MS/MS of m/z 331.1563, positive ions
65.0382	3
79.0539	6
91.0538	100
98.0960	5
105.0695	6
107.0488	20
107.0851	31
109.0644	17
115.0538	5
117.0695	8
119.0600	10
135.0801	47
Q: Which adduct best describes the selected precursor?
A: [M+H]+
Q: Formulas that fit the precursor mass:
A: C19H23ClN2O (-2.6 ppm), C14H25F3O3S (+4.2 ppm), C20H26S2 (+4.3 ppm), C12H28ClN2O4P (+4.5 ppm); 27 CHNOPSFCl formulas within 5 ppm
Q: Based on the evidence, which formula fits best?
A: C19H23ClN2O
Q: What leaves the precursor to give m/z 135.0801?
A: C10H13ClN2
Q: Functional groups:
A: tertiary amine, aniline nitrogen, benzene ring, piperazine, aryl chloride
Q: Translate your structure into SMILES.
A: CCOc1ccccc1CN1CCN(c2ccc(Cl)cc2)CC1
Q: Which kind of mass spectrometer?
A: Orbitrap ID-X
Q: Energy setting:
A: NCE 60
